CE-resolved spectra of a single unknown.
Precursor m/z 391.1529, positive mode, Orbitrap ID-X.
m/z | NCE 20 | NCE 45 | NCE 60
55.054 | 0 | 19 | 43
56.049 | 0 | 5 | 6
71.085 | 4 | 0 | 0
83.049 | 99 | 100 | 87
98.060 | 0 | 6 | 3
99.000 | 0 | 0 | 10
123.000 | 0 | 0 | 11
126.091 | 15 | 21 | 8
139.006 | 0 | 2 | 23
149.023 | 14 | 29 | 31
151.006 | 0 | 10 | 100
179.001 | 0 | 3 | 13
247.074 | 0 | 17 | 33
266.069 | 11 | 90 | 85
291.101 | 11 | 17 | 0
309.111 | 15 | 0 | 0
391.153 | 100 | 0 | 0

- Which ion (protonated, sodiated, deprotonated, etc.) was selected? [M+H]+
- Deduce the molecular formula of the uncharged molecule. C19H23ClN4O3
- Inferred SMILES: C12(CCOC1)COCCN2C(=O)c1nc(CCC)n(-c2ccccc2Cl)n1
